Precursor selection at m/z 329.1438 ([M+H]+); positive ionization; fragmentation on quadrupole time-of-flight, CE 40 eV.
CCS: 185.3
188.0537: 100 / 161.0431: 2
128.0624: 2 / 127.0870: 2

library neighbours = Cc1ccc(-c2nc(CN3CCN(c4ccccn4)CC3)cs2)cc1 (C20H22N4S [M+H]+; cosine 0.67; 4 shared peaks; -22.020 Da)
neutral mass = 328.1358
formula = C17H20N4OS
precursor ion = C17H21N4OS+
fragments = 188.0537 C11H10NS+
smiles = Cc1ncsc1-c1ccc(CN2CC(N3CCNC3=O)C2)cc1
name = 1-(1-{[4-(4-methyl-1,3-thiazol-5-yl)phenyl]methyl}azetidin-3-yl)imidazolidin-2-one
